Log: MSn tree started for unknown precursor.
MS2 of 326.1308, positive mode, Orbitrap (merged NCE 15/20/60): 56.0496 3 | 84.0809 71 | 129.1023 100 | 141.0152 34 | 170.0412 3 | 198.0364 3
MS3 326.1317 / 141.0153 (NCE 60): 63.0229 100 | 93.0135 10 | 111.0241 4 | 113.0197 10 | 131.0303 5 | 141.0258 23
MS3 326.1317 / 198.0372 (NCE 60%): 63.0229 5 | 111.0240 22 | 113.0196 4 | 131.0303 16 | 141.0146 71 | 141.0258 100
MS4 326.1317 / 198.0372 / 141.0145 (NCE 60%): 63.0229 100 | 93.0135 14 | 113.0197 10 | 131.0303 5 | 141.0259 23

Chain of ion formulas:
C15H18F2N3O3+, minus C8H15N3O2 gives C7H3F2O+
C15H18F2N3O3+, minus C6H12N2O gives C9H6F2NO2+, minus C2H3NO gives C7H3F2O+
{"adduct": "[M+H]+", "formula": "C15H17F2N3O3", "smiles": "O=C(CNC(=O)c1ccc(F)c(F)c1)NC1CCCCNC1=O"}
